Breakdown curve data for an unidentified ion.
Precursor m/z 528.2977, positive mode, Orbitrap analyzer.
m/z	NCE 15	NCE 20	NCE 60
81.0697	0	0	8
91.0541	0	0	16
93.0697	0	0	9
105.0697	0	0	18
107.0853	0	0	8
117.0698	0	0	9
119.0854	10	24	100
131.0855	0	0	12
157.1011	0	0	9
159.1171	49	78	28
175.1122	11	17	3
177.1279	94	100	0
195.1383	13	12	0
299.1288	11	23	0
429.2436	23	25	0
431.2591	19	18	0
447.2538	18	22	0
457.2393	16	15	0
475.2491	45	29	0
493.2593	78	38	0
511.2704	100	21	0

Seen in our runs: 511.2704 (C30H39O7+) tops the low-energy scan, 119.0854 (C9H11+) tops the high-energy scan.
What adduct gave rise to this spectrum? [M+NH4]+
MS2 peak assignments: 511.2704 C30H39O7+, 493.2593 C30H37O6+, 475.2491 C30H35O5+, 457.2393 C30H33O4+, 447.2538 C29H35O4+, 431.2591 C29H35O3+, 429.2436 C29H33O3+, 299.1288 C18H19O4+
Predicted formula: C30H38O7
What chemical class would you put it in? Prenol lipids
Structure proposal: C=C1C(=O)OC2CC(C)C3(O)C=C(C(C)=O)C4(CC3CC12)C(=O)OC1CC(C)C(CCC(C)=O)=CCC14
Name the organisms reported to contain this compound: Xanthium strumarium, Xanthium pungens
